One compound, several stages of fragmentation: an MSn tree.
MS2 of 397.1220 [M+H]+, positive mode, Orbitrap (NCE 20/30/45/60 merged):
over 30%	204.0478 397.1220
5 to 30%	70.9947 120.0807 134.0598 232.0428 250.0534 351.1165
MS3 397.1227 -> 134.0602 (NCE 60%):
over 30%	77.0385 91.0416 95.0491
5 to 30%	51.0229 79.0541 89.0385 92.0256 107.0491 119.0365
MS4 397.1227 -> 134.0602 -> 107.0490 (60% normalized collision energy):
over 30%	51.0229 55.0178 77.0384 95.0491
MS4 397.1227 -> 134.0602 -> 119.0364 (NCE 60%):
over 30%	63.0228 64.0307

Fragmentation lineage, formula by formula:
C21H21N2O4S+ -(C13H13NO3S)-> C8H8NO+ -(CHN)-> C7H7O+
C21H21N2O4S+ -(C13H13NO3S)-> C8H8NO+ -(CH3)-> C7H5NO+
{"formula": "C21H20N2O4S", "smiles": "COc1ccccc1-c1nc(CC(=O)NC(Cc2ccccc2)C(=O)O)cs1"}
